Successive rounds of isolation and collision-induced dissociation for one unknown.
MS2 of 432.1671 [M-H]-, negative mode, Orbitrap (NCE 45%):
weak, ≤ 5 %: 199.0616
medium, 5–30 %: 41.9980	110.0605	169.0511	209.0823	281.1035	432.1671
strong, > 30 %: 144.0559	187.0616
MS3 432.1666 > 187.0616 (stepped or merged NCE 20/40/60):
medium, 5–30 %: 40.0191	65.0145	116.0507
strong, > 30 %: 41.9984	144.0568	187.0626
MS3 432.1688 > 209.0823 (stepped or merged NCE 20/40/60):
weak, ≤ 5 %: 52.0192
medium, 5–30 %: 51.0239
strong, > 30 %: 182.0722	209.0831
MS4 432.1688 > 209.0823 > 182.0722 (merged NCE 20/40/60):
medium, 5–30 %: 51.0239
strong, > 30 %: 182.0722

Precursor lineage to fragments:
C23H22N5O4- -(C14H15NO3)-> C9H7N4O-
1. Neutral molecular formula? C23H23N5O4
2. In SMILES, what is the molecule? C1(C(=O)NCc2ccc3c(c2)OCO3)CCCN(C(=O)c2cc(-c3ccncc3)n[nH]2)C1
3. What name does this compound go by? N-[(2H-1,3-BENZODIOXOL-5-YL)METHYL]-1-[5-(PYRIDIN-4-YL)-1H-PYRAZOLE-3-CARBONYL]PIPERIDINE-3-CARBOXAMIDE
